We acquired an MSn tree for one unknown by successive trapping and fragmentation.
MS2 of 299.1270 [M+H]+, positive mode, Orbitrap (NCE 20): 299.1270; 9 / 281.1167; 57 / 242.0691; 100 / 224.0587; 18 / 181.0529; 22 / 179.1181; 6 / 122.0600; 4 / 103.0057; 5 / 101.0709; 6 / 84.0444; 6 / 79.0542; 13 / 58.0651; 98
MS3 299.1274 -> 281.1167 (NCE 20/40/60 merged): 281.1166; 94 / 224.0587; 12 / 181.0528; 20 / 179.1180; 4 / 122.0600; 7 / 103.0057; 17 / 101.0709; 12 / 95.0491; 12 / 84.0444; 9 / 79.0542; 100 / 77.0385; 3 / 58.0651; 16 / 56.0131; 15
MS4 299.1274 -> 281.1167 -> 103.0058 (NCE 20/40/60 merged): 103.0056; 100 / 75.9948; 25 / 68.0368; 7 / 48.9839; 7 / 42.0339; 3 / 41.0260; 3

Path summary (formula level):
C13H20ClN4O2+ -(H2O)-> C13H18ClN4O+ -(C10H14N2O)-> C3H4ClN2+
MolecularFormula: C13H19ClN4O2. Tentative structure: O=C(NC1CC(Cn2cc(Cl)cn2)CC1O)N1CCC1.
